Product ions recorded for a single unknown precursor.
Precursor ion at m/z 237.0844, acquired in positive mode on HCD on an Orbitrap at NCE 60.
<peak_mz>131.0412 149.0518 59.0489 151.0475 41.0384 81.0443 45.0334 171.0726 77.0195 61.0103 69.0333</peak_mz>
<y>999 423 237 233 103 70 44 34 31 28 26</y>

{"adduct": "[M+H]+", "precursor_ion": "C9H12F3N2O2+", "fragments": "171.0726 C8H9F2N2+, 151.0475 C5H6F3N2+, 131.0412 C5H5F2N2+, 81.0443 C4H5N2+, 59.0489 C3H7O+, 45.0334 C2H5O+, 41.0384 C3H5+", "formula": "C9H11F3N2O2", "smiles": "Cc1cn(C(C)(C)C(=O)O)nc1C(F)(F)F"}
